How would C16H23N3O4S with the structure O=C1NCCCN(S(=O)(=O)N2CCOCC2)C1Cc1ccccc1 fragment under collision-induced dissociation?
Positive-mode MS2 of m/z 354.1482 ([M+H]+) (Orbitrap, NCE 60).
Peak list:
56.0496:14 58.0652:7 85.0762:9 88.0758:7 91.0544:100 103.0545:9 104.0623:6 105.0702:28 117.0577:13 118.0655:11 119.0734:8 128.0624:5 129.0703:20 130.0656:37 131.0733:8 132.0812:73 144.0812:7 146.0970:23 158.0970:8 175.1239:6
